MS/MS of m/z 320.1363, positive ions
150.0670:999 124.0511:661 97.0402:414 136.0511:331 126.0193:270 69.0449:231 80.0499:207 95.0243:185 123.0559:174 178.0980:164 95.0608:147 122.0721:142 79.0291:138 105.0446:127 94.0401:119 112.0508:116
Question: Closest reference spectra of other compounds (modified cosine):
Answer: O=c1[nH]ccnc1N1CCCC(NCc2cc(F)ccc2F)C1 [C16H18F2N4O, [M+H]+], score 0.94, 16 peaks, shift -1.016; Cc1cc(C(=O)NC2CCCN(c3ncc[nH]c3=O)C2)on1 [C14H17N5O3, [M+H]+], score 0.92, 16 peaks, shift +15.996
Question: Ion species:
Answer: [M+H]+
Question: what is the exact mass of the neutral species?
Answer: 319.1281
Question: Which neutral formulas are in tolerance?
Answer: C13H25Cl2F2NO (+2.8 ppm), C14H17N5O4 (+3.0 ppm), C9H17F4N5O3 (+7.1 ppm); 42 CHNOPSFCl formulas within 10 ppm
Question: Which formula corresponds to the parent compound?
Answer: C14H17N5O4
Question: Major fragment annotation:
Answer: 150.0670 C7H8N3O+; 124.0511 C5H6N3O+; 97.0402 C4H5N2O+
Question: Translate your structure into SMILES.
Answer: COc1cc(C(=O)NC2CCCN(c3ncc[nH]c3=O)C2)on1
Question: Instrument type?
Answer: Bruker timsTOF Pro 2
Question: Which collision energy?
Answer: 60 eV
Question: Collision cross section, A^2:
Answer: 173.8
